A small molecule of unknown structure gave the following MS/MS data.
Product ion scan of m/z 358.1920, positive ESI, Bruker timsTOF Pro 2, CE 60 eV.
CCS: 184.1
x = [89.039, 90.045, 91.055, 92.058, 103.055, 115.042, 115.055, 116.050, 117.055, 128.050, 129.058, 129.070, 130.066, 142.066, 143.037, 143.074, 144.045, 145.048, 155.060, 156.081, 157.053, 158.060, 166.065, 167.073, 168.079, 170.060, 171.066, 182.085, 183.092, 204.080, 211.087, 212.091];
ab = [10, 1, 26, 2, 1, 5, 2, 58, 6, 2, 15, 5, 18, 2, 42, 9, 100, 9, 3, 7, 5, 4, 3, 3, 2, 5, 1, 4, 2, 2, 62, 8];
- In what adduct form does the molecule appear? [M+H]+
- Formula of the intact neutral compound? C23H23N3O
- Please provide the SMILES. N#CCCCn1cc(C(=O)N(Cc2ccccc2)C2CC2)c2ccccc21
